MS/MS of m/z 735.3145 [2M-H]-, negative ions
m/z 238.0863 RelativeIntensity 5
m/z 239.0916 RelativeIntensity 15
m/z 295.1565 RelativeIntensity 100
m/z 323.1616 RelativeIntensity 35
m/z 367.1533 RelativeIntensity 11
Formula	C18H20N6O3
Rdbe	12
Smiles	Cc1cc(C(=O)Nc2cccc(-n3cc(C(=O)O)nn3)c2)nn1C(C)(C)C
Instrument	Bruker timsTOF Pro 2
Collision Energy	40 eV
Ccs	279.8
